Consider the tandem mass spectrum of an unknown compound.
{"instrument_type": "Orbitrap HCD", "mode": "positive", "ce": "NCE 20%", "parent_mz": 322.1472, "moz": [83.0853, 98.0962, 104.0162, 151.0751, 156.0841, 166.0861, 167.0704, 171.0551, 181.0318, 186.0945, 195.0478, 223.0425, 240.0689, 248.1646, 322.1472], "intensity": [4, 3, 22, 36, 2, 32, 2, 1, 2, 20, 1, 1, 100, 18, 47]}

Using [M+H]+, the arithmetic 322.1472 - 1.0073 gives 321.1399 Da for M.
Within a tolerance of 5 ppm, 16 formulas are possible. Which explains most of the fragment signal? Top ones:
C17H23NO3S +0.2 ppm, 99%
C10H23N7OS2 -2.0 ppm, 72%
C12H24ClN5OS +2.8 ppm, 83%
C10H20FN7O2S +5.0 ppm, 58%
best_formula=C17H23NO3S ppm_error=+0.2 rdbe=7
Fragment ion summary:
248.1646 C15H22NO2+, loss of C2H2OS
240.0689 C11H14NO3S+, loss of C6H10
186.0945 C9H16NOS+, loss of C8H8O2
166.0861 C9H12NO2+, loss of C8H12OS
151.0751 C9H11O2+, loss of C8H13NOS
104.0162 C3H6NOS+, loss of C14H18O2
83.0853 C6H11+, loss of C11H13NO3S
Fragment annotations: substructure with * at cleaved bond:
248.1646 *C(c1cc(OC)ccc1OC)N(*)C1CCCCC1
240.0689 *N1C(=O)CSC1c1cc(OC)ccc1OC
186.0945 *C1SCC(=O)N1C1CCCCC1
151.0751 *C(*)c1cc(OC)ccc1OC
Top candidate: 3-cyclohexyl-2-(2,5-dimethoxyphenyl)-1,3-thiazolidin-4-one, C17H23NO3S, SMILES COc1ccc(OC)c(C2SCC(=O)N2C2CCCCC2)c1
